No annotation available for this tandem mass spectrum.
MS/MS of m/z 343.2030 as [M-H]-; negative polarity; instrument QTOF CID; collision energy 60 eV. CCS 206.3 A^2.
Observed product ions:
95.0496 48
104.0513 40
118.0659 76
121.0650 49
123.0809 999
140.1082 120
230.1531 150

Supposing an [M-H]- ion, M works out to 343.2030 + 1.0073 = 344.2103 Da.
How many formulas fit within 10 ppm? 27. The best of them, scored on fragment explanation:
C20H28N2O3 +0.8 ppm, 100%
C13H28N8OS -1.2 ppm, 100%
C14H29N6O2P +3.8 ppm, 100%
C16H24N8O +8.6 ppm, 100%
On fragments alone C20H28N2O3 and C16H24N8O are a draw. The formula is C20H28N2O3 (+0.8 ppm, RDBE 8).
Annotated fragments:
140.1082 C8H14NO-, loss of C12H13NO2
123.0809 C8H11O-, loss of C12H16N2O2
121.0650 C8H9O-, loss of C12H18N2O2
118.0659 C8H8N-, loss of C12H19NO3
95.0496 C6H7O-, loss of C14H20N2O2
Portions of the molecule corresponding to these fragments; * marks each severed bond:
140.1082 *N(*)C(=O)CC1CCCCC1
123.0809 *C(=O)CC1CCCCC1
121.0650 *Cc1ccc(C(*)=O)cc1
Note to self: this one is O=C(O)c1ccc(CN2CCN(C(=O)CC3CCCCC3)CC2)cc1, C20H28N2O3.
